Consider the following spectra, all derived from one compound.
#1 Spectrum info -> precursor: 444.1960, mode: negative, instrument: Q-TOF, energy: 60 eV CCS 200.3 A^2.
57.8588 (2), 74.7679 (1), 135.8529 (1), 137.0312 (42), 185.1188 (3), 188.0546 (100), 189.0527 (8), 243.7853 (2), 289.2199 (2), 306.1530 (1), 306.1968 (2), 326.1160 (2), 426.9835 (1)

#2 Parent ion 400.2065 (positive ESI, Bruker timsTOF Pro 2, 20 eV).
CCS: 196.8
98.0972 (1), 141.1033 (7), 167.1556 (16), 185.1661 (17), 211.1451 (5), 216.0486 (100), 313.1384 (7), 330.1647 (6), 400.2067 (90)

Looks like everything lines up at 399.1978 from 444.1960 as [M+HCOO]-; 399.1992 from 400.2065 as [M+H]+ neutral.
Elemental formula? C22H29N3O2S. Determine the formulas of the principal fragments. from the [M+H]+ precursor, 313.1384 C18H21N2OS+; 216.0486 C12H10NOS+; 185.1661 C10H21N2O+; 167.1556 C10H19N2+; 141.1033 C7H13N2O+. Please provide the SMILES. O=C(NCC1CCCN(C(=O)c2c(-n3cccc3)sc3c2CCC3)C1)C(C)C.
